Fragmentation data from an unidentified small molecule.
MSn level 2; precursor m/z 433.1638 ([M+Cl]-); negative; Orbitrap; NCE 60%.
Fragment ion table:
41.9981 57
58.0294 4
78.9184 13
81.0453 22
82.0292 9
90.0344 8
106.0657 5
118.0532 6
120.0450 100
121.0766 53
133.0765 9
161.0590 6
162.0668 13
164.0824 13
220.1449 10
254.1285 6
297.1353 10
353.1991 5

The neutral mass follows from [M+Cl]- as 433.1638 - 34.9694 = 398.1944 Da.
Accurate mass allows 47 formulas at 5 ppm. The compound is C21H26N4O4 (-2.5 ppm, 11 rings plus double bonds).
Peak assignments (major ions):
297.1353 C16H17N4O2-, loss of C5H9ClO2
220.1449 C12H18N3O-, loss of C9H8ClNO3
164.0824 C8H10N3O-, loss of C13H16ClNO3
162.0668 C8H8N3O-, loss of C13H18ClNO3
133.0765 C8H9N2-, loss of C13H17ClN2O4
121.0766 C7H9N2-, loss of C14H17ClN2O4
120.0450 C7H6NO-, loss of C14H20ClN3O3
81.0453 C4H5N2-, loss of C17H21ClN2O4
41.9981 CNO-, loss of C20H26ClN3O3; cyanate
For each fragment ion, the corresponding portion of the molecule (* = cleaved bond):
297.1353 *c1cccc(C(=O)NCC2CC(=O)N(*)C2c2cnn(C)c2)c1
220.1449 *C1CC(=O)N(C(C)(C)C)C1c1cnn(C)c1
164.0824 *C1CC(=O)N(*)C1c1cnn(C)c1
162.0668 *C1CC(=O)N(*)C1c1cnn(C)c1
Confirmed: Cn1cc(C2C(CNC(=O)c3cccc(C(=O)O)c3)CC(=O)N2C(C)(C)C)cn1 (C21H26N4O4).
